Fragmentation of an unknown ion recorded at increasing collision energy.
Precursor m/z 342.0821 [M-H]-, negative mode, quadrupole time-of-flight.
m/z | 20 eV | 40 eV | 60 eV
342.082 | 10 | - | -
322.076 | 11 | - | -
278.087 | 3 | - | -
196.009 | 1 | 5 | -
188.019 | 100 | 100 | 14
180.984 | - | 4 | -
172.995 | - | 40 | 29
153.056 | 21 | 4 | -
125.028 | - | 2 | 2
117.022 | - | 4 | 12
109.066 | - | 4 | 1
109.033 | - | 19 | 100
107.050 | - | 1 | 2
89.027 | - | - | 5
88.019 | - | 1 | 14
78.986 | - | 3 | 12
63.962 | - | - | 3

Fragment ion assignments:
322.076 C15H16NO5S-; 188.019 C7H7FNO2S-; 172.995 C6H4FNO2S-; 153.056 C8H9O3-; 117.022 C7H3NO-; 88.019 C6H2N-; 78.986 CH3O2S-
Formula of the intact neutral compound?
C15H18FNO5S
Translate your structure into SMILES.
C1CCCC1(CC(=O)Nc1cc(S(C)(=O)=O)ccc1F)C(=O)O
